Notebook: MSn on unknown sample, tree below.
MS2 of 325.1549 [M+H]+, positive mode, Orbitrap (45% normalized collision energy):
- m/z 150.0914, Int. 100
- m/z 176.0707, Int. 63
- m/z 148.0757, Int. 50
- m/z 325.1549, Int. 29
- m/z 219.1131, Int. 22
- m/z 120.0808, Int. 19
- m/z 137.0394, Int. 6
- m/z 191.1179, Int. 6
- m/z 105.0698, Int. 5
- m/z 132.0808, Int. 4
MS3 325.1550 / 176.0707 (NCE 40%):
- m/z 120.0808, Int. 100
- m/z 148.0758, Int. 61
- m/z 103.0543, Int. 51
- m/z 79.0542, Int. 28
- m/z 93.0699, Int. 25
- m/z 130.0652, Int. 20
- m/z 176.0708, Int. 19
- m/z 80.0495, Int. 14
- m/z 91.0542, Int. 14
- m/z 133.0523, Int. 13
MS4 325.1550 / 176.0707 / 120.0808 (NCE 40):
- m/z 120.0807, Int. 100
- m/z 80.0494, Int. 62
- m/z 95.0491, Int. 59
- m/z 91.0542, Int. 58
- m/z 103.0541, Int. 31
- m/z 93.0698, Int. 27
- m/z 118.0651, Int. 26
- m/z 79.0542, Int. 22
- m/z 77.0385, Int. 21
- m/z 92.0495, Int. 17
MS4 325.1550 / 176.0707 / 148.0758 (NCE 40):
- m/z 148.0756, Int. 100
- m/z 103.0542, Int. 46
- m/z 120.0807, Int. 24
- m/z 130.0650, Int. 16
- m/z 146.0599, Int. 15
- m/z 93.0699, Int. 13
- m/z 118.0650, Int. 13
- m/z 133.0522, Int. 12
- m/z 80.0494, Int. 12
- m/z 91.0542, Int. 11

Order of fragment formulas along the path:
C19H21N2O3+, minus C9H11NO gives C10H10NO2+, minus C2O2 gives C8H10N+
C19H21N2O3+, minus C9H11NO gives C10H10NO2+, minus CO gives C9H10NO+
Which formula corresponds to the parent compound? C19H20N2O3. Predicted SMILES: [nH]1c2c(c(C(=O)N3CCOc4ccccc4C3)cc1=O)CCCC2.
